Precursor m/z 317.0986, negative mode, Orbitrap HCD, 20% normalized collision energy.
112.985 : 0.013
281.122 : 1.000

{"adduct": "[M+Cl]-", "neutral_mass": "282.1292", "candidate_formulas": "C13H16F2N4O (-0.1 ppm), C15H20ClFN2 (-2.5 ppm), C12H23FO4S (-3.2 ppm), C10H23ClN4OS (+3.9 ppm), C9H23N4O2PS (+4.5 ppm); 11 CHNOPSFCl formulas within 5 ppm", "formula": "C13H16F2N4O", "fragments": "281.122 C13H15F2N4O-", "smiles": "N#Cc1ccc(C(=O)NC2CCN(CC(F)F)CC2)[nH]1"}
